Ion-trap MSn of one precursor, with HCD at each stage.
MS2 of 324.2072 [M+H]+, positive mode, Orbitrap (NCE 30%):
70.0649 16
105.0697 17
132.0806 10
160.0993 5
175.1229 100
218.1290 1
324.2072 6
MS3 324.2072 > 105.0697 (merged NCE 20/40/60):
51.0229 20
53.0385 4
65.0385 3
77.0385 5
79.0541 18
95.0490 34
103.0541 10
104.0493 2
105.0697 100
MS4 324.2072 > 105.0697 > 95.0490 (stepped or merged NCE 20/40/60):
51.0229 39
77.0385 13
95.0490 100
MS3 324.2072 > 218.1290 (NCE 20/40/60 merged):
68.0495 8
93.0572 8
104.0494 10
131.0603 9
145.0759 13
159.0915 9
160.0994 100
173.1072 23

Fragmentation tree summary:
C20H26N3O+ -(C12H17N3O)-> C8H9+
C20H26N3O+ -(C8H10)-> C12H16N3O+
{"formula": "C20H25N3O", "smiles": "Cc1ccc(CNC(=O)CN2CCN(c3ccccc3)CC2)cc1"}
